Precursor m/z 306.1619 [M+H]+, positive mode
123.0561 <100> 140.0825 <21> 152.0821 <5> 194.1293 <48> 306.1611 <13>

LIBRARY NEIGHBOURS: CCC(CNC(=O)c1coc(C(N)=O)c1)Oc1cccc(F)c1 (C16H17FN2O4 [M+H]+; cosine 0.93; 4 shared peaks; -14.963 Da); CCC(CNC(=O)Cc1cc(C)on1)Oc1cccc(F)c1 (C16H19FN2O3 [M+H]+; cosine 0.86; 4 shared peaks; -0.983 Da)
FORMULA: C16H20FN3O2
FRAGMENTS: 194.1293 C10H16N3O+; 152.0821 C7H10N3O+
SMILES: CCC(CNC(=O)c1cc(C)n(C)n1)Oc1ccccc1F
INSTRUMENT: Bruker timsTOF Pro 2
COLLISION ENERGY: 20 eV
CCS: 172.0
